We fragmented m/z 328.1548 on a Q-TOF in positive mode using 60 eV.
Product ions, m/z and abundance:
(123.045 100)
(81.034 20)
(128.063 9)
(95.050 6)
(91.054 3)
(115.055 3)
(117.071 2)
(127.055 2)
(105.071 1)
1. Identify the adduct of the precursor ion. [M+H]+
2. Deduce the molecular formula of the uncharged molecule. C19H21NO4
3. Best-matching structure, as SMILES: C1CC(C(=O)O)(c2ccccc2)CCN1C(=O)c1cc(C)oc1C
